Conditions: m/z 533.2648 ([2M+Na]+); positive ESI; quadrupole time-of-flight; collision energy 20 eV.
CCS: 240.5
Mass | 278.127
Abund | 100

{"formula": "C15H17N3O", "precursor_ion": "C30H34N6NaO2+", "fragments": "278.127 C15H17N3NaO+"}
